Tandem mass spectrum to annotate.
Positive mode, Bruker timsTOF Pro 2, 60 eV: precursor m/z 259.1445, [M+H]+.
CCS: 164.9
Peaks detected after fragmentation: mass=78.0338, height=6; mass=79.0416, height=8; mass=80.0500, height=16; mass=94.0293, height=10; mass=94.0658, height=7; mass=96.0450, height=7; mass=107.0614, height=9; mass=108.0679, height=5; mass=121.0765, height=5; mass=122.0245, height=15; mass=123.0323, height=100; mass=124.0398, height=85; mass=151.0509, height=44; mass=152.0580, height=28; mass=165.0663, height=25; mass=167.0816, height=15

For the [M+H]+ case the neutral comes to 259.1445 - 1.0073 = 258.1372 Da.
formula_candidates=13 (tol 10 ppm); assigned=C15H18N2O2; error=+1.5 ppm; rdbe=8
Fragment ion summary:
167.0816 C8H11N2O2+, loss of C7H8
165.0663 C8H9N2O2+, loss of C7H10
152.0580 C7H8N2O2+, loss of C8H11
151.0509 C7H7N2O2+, loss of C8H12
124.0398 C6H6NO2+, loss of C9H13N
123.0323 C6H5NO2+, loss of C9H14N
80.0500 C5H6N+, loss of C10H13NO2
Fragment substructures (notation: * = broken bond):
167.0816 *OC(=O)c1ccnc(N(C)C)c1
165.0663 *OC(=O)c1ccnc(N(C)C)c1
124.0398 *OC(=O)c1ccnc(*)c1
123.0323 *OC(=O)c1ccnc(*)c1
Taken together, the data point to O=C(OC(CC#C)C1CC1)c1ccnc(N(C)C)c1 (C15H18N2O2).
